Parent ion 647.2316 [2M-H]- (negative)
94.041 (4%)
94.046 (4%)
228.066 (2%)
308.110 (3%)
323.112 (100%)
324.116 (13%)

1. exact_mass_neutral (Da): 324.1198
2. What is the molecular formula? C15H15F3N4O
3. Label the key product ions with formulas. 323.112 C15H14F3N4O-; 94.041 C4H4N3-
4. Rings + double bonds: 9
5. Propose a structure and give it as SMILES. CC(NC(=O)C1(c2ccc(C(F)(F)F)cc2)CC1)c1nc[nH]n1
6. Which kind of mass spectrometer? Bruker timsTOF Pro 2
7. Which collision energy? 40 eV
8. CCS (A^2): 239.3
